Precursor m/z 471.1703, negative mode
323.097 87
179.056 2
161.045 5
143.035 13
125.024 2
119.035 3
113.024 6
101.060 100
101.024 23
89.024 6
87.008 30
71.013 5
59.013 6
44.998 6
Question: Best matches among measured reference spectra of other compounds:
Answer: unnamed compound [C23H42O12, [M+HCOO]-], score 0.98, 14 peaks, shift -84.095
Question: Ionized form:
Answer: [M+HCOO]-
Question: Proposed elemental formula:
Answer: C17H30O12
Question: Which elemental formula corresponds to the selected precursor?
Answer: C18H31O14-
Question: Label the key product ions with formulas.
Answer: 323.097 C12H19O10-, 143.035 C6H7O4-, 101.060 C5H9O2-, 101.024 C4H5O3-, 87.008 C3H3O3-
Question: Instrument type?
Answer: Orbitrap ID-X
Question: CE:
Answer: NCE 30
